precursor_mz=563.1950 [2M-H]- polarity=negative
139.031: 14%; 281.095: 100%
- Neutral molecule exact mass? 282.1016
- what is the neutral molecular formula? C13H15FN2O4
- Ion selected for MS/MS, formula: C26H29F2N4O8-
- Interpreted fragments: 281.095 C13H14FN2O4-, 139.031 C6H4FN2O-
- What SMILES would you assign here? O=C(NCC1(C(=O)O)CCOCC1)c1cncc(F)c1
- Substance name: 4-{[(5-fluoropyridin-3-yl)formamido]methyl}oxane-4-carboxylic acid
- MS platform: Bruker timsTOF Pro 2
- Which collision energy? 20/40/60 eV combined
- CCS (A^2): 218.9
